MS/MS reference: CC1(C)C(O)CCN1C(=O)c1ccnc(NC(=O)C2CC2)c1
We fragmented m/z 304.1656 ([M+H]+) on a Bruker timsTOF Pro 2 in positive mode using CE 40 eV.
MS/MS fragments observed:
abundant: 189.067 [C10H9N2O2+], 236.140 [C12H18N3O2+]
less abundant: 121.040 [C6H5N2O+], 124.077 [C7H10NO+], 138.067, 142.087 [C7H12NO2+], 150.067 [C7H8N3O+], 161.072 [C9H9N2O+], 218.130 [C12H16N3O+], 219.113 [C12H15N2O2+], 286.155 [C16H20N3O2+]
low abundance: 81.071 [C6H9+], 218.093 [C11H12N3O2+], 304.167 [C16H22N3O3+]
Collision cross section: 180.1
